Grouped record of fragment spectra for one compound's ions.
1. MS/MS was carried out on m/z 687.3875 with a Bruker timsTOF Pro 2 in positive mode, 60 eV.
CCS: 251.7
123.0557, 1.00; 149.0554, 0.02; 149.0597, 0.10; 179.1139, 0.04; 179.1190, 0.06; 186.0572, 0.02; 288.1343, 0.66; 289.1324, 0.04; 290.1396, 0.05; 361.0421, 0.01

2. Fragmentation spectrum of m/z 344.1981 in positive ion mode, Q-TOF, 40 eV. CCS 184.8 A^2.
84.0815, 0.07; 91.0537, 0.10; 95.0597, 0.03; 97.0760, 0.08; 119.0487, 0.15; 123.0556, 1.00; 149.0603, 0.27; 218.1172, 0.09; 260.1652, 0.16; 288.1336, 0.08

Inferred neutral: 343.1901 from 687.3875 as [2M+H]+; 343.1908 from 344.1981 as [M+H]+
Neutral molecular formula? C19H25N3O3
Main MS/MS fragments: from the [M+H]+ precursor, 288.1336 C15H18N3O3+, 149.0603 C9H9O2+, 123.0556 C6H7N2O+, 119.0487 C8H7O+, 91.0537 C7H7+
Assigned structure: CCc1c(C(=O)NCCc2ccc3c(c2)OCO3)cnn1C(C)(C)C
State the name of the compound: N-[2-(1,3-dioxaindan-5-yl)ethyl]-1-tert-butyl-5-ethyl-1H-pyrazole-4-carboxamide
